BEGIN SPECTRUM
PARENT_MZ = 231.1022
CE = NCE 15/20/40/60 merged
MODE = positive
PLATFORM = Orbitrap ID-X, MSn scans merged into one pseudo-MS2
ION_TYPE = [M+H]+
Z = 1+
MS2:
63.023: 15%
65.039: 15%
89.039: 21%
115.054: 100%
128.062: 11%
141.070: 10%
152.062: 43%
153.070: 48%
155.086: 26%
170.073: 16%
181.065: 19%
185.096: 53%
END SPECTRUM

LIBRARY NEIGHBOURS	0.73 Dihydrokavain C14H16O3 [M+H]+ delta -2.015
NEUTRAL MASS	230.0943
FORMULA	C14H14O3
CLASS	Phenylpropanoids and polyketides > Kavalactones
NP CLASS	Shikimates and Phenylpropanoids; Styrylpyrones; Kavalactones and derivatives
GROUPS	lactone, methoxy, benzene ring
NAME	Kawain
SMILES	COC1=CC(=O)OC(C=Cc2ccccc2)C1
REPORTED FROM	Piper methysticum, Piper majusculum, Piper peltatum, Piper longum and 2 more
